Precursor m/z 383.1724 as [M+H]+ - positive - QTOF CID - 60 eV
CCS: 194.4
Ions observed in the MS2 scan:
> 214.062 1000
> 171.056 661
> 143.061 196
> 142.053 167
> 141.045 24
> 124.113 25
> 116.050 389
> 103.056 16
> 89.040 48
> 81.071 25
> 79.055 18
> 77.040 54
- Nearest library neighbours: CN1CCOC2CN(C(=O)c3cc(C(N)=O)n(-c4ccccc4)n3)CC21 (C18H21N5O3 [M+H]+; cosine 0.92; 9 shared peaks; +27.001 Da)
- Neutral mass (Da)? 382.1641
- What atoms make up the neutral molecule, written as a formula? C20H22N4O4
- Parent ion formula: C20H23N4O4+
- Exercise: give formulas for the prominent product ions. 214.062 C11H8N3O2+; 171.056 C10H7N2O+; 143.061 C9H7N2+; 142.053 C9H6N2+; 77.040 C6H5+
- Give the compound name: 1-(5-carbamoyl-1-phenyl-1H-pyrazole-3-carbonyl)-octahydro-1H-indole-2-carboxylic acid
- Structural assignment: C1C2CCCCC2N(C(=O)c2cc(C(N)=O)n(-c3ccccc3)n2)C1C(=O)O
